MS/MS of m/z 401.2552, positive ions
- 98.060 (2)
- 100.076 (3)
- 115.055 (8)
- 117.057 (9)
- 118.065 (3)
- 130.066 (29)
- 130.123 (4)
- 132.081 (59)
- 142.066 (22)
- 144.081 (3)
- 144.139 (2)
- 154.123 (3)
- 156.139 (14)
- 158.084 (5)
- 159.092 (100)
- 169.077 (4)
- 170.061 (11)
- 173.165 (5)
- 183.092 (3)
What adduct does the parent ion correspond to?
[M+H]+
exact_mass_neutral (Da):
400.2474
Formula:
C22H32N4O3
Give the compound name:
2-acetamido-3-(1H-indol-3-yl)-N-{[4-(2-methylpropyl)morpholin-2-yl]methyl}propanamide
Translate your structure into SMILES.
CC(=O)NC(Cc1c[nH]c2ccccc12)C(=O)NCC1CN(CC(C)C)CCO1
Instrument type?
Bruker timsTOF Pro 2
CE:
60 eV
Collision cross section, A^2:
199.7
